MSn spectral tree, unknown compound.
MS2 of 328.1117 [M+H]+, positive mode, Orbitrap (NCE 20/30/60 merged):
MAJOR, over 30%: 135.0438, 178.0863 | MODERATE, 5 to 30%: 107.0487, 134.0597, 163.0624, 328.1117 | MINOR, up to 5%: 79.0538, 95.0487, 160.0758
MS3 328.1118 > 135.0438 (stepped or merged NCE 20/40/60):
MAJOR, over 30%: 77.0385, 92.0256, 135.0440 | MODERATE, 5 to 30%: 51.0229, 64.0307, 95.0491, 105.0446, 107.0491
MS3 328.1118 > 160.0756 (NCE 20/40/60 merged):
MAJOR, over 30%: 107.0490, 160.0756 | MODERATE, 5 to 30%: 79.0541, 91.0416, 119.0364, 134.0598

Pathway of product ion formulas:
C17H18N3O2S+ -(C9H11N3S)-> C8H7O2+
C17H18N3O2S+ -(C7H8N2OS)-> C10H10NO+
1. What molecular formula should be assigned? C17H17N3O2S
2. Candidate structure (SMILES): COc1ccccc1C(=O)NCCn1ccc(-c2cccs2)n1
